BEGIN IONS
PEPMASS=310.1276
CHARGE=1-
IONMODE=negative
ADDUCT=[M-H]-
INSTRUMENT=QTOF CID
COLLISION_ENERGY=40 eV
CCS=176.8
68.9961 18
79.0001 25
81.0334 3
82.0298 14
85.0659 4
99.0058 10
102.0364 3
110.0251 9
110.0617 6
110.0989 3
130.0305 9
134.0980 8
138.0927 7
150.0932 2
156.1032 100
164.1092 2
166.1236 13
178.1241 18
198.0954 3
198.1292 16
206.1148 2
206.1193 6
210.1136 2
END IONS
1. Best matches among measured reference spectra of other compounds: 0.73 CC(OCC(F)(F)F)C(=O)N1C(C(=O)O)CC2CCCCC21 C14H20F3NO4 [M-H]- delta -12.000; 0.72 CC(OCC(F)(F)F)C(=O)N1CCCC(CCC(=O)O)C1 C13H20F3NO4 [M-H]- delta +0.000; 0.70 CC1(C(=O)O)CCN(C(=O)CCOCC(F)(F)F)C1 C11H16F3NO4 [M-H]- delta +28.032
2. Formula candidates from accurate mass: C13H20F3NO4 (+1.4 ppm), C10H21N3O8 (+6.5 ppm), C13H21ClF3N3 (-8.8 ppm), C12H26NO4PS (+9.2 ppm), C16H25NOS2 (-9.3 ppm); 28 CHNOPSFCl formulas within 10 ppm
3. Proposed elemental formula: C13H20F3NO4
4. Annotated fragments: 156.1032 C8H14NO2-; 79.0001 C2HF2O-; 68.9961 CF3-
5. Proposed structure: CC(OCC(F)(F)F)C(=O)N1CCCCC1CCC(=O)O
